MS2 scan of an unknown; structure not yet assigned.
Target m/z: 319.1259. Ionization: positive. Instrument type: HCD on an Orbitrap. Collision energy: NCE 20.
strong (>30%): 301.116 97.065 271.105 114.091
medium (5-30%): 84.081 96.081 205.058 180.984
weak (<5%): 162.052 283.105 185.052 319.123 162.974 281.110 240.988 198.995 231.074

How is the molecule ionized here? [M+H]+
Interpreted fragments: 301.116 C14H16F3N2O2+, 271.105 C13H14F3N2O+, 205.058 C8H8F3N2O+, 162.052 C7H7F3N+, 114.091 C6H12NO+, 97.065 C6H9O+, 96.081 C6H10N+, 84.081 C5H10N+
What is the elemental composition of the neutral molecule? C14H17F3N2O3
Substructures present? alcohol, urea, benzene ring, trifluoromethyl
Structure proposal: O=C(NCC1(O)CCOCC1)Nc1ccccc1C(F)(F)F
